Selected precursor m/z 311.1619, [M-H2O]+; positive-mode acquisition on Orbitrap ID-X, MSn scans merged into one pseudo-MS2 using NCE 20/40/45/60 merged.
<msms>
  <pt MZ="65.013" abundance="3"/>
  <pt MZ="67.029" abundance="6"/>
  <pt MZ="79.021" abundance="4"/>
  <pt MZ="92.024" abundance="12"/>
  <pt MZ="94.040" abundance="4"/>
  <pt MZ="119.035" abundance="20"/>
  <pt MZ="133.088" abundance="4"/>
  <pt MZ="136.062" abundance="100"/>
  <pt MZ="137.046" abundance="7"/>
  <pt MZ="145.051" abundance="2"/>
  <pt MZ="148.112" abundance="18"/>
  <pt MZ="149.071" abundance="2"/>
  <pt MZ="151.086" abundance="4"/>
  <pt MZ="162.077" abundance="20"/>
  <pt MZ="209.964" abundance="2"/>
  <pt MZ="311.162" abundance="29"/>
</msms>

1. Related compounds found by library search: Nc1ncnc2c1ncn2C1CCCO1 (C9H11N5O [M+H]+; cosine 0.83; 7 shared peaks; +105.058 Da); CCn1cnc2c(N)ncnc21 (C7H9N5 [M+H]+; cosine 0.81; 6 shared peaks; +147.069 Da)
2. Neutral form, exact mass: 329.1739
3. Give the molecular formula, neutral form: C18H23N3O3
4. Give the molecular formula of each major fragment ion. 162.077 C9H10N2O+, 151.086 C8H11N2O+, 148.112 C10H14N+, 133.088 C9H11N+
5. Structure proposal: COc1cc(=O)[nH]cc1C(=O)N1CCCCCC1c1cccn1C
